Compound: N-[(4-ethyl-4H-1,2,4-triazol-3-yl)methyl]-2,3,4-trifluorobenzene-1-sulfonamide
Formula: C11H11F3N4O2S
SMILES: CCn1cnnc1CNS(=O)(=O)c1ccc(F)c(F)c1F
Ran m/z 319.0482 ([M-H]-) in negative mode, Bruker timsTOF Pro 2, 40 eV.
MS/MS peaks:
ProductMz: 69.046; 111.005; 113.021; 131.012; 138.015; 176.983; 189.977; 209.984
Rel. Int.: 120; 160; 1000; 487; 148; 274; 106; 226
label: -; C6HF2-; C6H3F2-; C6H2F3-; -; C6H3F2O2S-; -; -
